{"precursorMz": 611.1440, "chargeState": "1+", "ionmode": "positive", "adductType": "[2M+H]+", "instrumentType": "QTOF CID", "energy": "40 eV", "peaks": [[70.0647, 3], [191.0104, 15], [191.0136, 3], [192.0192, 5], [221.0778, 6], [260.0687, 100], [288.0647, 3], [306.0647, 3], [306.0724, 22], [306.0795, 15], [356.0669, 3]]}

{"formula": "C13H11F4NO3", "fragments": "192.0192 C8H4F4O+; 70.0647 C4H8N+", "smiles": "O=C(O)C1CCCN1C(=O)c1cc(F)cc(C(F)(F)F)c1"}
